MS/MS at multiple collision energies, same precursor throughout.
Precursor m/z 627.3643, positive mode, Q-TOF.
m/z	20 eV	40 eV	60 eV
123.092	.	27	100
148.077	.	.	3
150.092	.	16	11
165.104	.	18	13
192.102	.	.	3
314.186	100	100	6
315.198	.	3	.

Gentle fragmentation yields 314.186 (C18H24N3O2+) as the main ion, while stronger fragmentation makes 123.092 (C7H11N2+) the main ion.
Q: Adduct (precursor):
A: [2M+H]+
Q: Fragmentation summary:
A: 314.186 C18H24N3O2+; 165.104 C9H13N2O+; 150.092 C9H12NO+; 123.092 C7H11N2+
Q: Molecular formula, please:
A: C18H23N3O2
Q: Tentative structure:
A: COc1ccc2c(c1)CCN2C(=O)CC(C)c1c(C)n[nH]c1C
